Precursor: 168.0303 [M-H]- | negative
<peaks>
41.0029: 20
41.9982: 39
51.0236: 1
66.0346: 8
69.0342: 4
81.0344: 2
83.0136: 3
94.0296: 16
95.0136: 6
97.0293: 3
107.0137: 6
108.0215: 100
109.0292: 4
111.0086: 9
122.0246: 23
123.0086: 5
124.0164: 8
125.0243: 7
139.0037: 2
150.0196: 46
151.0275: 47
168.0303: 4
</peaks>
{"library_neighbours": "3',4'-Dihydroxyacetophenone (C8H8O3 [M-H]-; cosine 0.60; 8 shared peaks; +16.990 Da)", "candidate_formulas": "C7H7NO4 (+0.4 ppm), C5H9F2NOS (+1.7 ppm)", "formula": "C7H7NO4", "fragments": "151.0275 C7H5NO3-; 150.0196 C7H4NO3-; 122.0246 C6H4NO2-; 109.0292 C6H5O2-; 108.0215 C6H4O2-; 107.0137 C6H3O2-; 41.9982 CNO-", "smiles": "O=C(NO)c1ccc(O)c(O)c1", "name": "Didox", "instrument": "Orbitrap ID-X", "collision_energy": "NCE 30"}
